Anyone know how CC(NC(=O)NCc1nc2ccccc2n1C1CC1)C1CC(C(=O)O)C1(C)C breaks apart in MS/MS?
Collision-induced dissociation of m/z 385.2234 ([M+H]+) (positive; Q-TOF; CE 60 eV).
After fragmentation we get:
abundant [above 30% of base peak]: [156.0687 171.0922]
less abundant [5-30%]: [130.0657 131.0608 143.0612 169.0767]
low abundance [below 5%]: [132.0682]
